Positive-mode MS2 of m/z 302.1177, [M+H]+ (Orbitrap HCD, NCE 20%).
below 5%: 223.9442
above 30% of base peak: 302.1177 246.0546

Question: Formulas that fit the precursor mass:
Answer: C14H21Cl2N3 (-2.8 ppm), C15H16ClN5 (+3.3 ppm), C11H24ClNO4S (-3.4 ppm); 22 CHNOPSFCl formulas within 5 ppm
Question: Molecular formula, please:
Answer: C15H16ClN5
Question: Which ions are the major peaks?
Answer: 246.0546 C11H9ClN5+
Question: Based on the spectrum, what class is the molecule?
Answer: Organoheterocyclic compounds > Azoles > Pyrazoles
Question: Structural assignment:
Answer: CC(C)(C)n1nc(-c2ccc(Cl)cc2)c2c(N)ncnc21
Question: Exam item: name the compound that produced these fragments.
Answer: PP-2
